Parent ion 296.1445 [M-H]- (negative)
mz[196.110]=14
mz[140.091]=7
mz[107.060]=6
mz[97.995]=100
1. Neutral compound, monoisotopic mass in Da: 297.1511
2. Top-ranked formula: C14H23N3O2S
3. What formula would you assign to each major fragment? 107.060 C6H7N2-, 97.995 C3H2N2S-
4. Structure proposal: CC1CN(C(=O)Nc2ncc(C(C)C)s2)CC(C)(C)O1
5. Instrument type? Bruker timsTOF Pro 2
6. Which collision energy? 60 eV
7. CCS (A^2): 180.4
